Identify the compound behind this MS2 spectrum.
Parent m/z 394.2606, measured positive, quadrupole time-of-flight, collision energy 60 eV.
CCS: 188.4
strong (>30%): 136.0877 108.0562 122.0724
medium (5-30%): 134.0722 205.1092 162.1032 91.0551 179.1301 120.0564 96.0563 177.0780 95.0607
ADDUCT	[M+H]+
FORMULA	C23H31N5O
SMILES	O=C(NCC1(Cc2ccccc2)CCCC1)N1CCCN(c2cccnn2)CC1
